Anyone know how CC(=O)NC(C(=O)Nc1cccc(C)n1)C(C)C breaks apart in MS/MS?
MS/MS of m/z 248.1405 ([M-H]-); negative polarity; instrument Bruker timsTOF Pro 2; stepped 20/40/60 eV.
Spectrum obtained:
[107.0621,100.0] / [140.0718,6.9] / [206.1299,29.6] / [248.1411,5.8]
